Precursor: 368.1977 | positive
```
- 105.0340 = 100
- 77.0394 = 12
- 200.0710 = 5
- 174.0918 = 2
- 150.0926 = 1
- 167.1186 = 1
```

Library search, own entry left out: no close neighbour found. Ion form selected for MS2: [M+H]+. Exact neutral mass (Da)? 367.1896. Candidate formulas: C13H27ClFN7O2 (+1.5 ppm), C21H25N3O3 (+2.3 ppm), C15H27F2N3O5 (-4.0 ppm), C13H30ClN7OS (-4.6 ppm), C11H26ClF4N7 (+8.1 ppm); 46 CHNOPSFCl formulas within 10 ppm. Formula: C21H25N3O3. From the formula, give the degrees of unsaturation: 11. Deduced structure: O=C(c1ccccc1)N1CCCC1c1nc(C2CCOC3(CCC3)C2)no1. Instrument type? Bruker timsTOF Pro 2. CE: 40 eV. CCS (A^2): 191.3.
